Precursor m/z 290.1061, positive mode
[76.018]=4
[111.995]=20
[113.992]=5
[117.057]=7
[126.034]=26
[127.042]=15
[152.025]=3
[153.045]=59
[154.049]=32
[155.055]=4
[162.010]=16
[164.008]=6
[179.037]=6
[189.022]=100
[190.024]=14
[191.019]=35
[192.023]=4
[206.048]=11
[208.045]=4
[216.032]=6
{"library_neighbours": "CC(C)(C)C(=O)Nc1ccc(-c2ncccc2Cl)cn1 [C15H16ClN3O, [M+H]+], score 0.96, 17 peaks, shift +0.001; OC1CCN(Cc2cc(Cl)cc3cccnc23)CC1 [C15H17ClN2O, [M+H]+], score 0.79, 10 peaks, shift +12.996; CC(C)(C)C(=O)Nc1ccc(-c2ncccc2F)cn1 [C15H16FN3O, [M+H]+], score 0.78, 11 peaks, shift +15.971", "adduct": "[M+H]+", "neutral_mass": "289.0982", "candidate_formulas": "C12H19NO5S (+1.5 ppm), C15H16ClN3O (+2.2 ppm), C9H20FNO6S (-2.5 ppm); 36 CHNOPSFCl formulas within 10 ppm", "formula": "C15H16ClN3O", "smiles": "C(=O)(Nc1ccc(-c2ccc(Cl)cn2)cn1)C(C)(C)C", "instrument": "Bruker timsTOF Pro 2", "collision_energy": "60 eV", "ccs": "171.7"}
